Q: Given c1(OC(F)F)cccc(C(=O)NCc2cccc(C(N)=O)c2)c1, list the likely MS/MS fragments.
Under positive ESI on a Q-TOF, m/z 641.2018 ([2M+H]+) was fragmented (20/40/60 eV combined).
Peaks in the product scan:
**high, over 30%** 304.0782 [C16H12F2NO3+]; 321.1050 [C16H15F2N2O3+]
**mid, 5 to 30%** 134.0603 [C8H8NO+]; 184.0764 [C9H11FNO2+]; 230.0613; 254.0808 [C15H12NO3+]; 256.0777; 281.0924 [C16H13N2O3+]
